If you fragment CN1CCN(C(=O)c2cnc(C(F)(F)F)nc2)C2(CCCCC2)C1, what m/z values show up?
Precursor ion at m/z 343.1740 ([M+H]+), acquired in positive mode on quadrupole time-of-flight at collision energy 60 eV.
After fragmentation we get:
|| m/z || Intensität ||
|| 218.0539 || 0.053 ||
|| 175.0117 || 1.000 ||
|| 147.0169 || 0.337 ||
|| 125.0149 || 0.038 ||
|| 120.0059 || 0.275 ||
|| 95.0860 || 0.050 ||
|| 68.9953 || 0.022 ||
CCS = 182.0
